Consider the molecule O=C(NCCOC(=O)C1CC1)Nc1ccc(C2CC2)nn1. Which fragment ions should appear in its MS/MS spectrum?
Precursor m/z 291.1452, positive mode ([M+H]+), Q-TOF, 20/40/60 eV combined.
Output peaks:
162.0669 (100) <C8H8N3O+>
136.0875 (36) <C7H10N3+>
205.1091 (11) <C10H13N4O+>
130.0868 (10) <C6H12NO2+>
291.1458 (8) <C14H19N4O3+>
119.0607 (7) <C7H7N2+>
92.0497 (7) <C6H6N+>
223.1188 (6) <C10H15N4O2+>
